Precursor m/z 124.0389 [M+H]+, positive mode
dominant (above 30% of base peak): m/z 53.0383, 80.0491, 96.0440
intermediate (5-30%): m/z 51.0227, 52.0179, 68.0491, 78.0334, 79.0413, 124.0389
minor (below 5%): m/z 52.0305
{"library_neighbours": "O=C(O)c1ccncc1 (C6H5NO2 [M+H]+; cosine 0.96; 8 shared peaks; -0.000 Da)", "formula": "C6H5NO2", "fragments": "96.0440 C5H6NO+, 80.0491 C5H6N+, 79.0413 C5H5N+, 78.0334 C5H4N+", "class": "Pyridinecarboxylic acids and derivatives", "np_class": "Alkaloids / Nicotinic acid alkaloids / Pyridine alkaloids", "groups": "carboxylic acid, pyridine", "smiles": "c1ccncc1C(=O)O", "name": "nicotinic acid", "instrument": "Orbitrap ID-X", "collision_energy": "NCE 60%"}
